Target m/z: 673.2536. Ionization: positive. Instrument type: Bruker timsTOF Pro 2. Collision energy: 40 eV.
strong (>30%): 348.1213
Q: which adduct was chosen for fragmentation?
[2M+Na]+
Mass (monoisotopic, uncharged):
325.1314
Neutral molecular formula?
C19H19NO4
What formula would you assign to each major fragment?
348.1213 C19H19NNaO4+
Rings/DBs:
11
